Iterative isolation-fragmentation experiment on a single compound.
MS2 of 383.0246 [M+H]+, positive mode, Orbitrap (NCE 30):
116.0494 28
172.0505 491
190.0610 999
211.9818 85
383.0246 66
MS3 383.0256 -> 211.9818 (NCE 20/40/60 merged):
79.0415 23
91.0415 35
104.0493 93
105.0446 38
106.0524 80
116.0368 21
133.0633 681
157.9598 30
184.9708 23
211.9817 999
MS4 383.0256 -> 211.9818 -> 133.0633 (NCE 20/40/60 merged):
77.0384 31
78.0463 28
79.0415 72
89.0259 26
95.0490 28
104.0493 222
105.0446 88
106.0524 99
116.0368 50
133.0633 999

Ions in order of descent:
C16H12BrN6O+ -(C9H5N3O)-> C7H7BrN3+ -(Br)-> C7H7N3+
FORMULA: C16H11BrN6O
SMILES: O=C(Nc1n[nH]c2cc(Br)ccc12)c1cc(-c2cccnc2)n[nH]1
